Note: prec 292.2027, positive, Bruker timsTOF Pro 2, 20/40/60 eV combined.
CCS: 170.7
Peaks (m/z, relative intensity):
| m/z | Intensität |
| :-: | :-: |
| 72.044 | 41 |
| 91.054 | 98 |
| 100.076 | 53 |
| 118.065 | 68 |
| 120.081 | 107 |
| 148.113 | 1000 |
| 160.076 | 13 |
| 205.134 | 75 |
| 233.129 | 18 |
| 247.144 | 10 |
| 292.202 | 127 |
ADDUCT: [M+H]+
PRECURSOR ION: C16H26N3O2+
FORMULA: C16H25N3O2
RDBE: 6
GROUPS: amide, tertiary amine, benzene ring
SMILES: CCN(C)C(C(=O)NCCC(=O)N(C)C)c1ccccc1
